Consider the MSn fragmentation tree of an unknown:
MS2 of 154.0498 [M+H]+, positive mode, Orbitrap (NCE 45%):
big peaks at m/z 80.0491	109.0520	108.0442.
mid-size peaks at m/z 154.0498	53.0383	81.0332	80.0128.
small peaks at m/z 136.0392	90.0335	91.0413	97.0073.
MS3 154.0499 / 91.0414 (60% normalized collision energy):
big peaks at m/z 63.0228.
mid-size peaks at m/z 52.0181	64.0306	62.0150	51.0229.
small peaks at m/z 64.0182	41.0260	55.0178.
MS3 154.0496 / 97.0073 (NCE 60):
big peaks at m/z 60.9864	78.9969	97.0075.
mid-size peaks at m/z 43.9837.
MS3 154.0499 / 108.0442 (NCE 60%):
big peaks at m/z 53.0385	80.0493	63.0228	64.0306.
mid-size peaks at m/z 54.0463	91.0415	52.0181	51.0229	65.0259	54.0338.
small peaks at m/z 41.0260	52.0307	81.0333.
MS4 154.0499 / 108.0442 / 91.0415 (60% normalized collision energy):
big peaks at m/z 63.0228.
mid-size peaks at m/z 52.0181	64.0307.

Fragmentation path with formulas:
C7H8NO3+, minus CH3O3 gives C6H5N+
C7H8NO3+, minus CH2O2 gives C6H6NO+, minus HO gives C6H5N+
Based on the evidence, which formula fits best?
C7H7NO3
Structure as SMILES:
O=C(O)Cc1ccc(=O)[nH]c1
